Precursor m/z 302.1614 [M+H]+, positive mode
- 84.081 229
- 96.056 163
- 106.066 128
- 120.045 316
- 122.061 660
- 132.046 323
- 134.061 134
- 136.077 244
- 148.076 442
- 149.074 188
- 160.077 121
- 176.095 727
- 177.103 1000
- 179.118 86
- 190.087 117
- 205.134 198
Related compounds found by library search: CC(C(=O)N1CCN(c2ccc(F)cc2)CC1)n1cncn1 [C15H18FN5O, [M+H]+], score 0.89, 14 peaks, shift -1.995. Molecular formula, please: C15H19N5O2. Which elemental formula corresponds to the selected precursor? C15H20N5O2+. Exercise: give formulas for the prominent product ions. 177.103 C10H13N2O+; 176.095 C8H10N5+; 148.076 C9H10NO+; 136.077 C8H10NO+; 132.046 C8H6NO+; 122.061 C7H8NO+; 120.045 C7H6NO+; 84.081 C5H10N+. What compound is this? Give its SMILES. CC(C(=O)N1CCN(c2ccccc2O)CC1)n1cncn1. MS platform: Bruker timsTOF Pro 2. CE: 40 eV. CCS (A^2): 166.9.
